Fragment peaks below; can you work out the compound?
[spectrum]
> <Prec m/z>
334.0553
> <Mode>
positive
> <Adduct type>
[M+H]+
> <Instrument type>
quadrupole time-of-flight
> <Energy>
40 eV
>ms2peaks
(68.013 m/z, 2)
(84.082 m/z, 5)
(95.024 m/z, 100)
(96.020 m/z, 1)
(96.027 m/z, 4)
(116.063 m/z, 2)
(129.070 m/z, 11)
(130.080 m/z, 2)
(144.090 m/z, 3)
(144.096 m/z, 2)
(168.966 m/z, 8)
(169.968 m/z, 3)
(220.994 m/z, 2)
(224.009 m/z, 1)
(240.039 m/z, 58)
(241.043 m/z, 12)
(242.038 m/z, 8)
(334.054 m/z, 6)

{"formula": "C15H16BrN3O", "smiles": "c1cc(Br)ccc1C1CCN(C(=O)c2cn[nH]c2)CC1"}
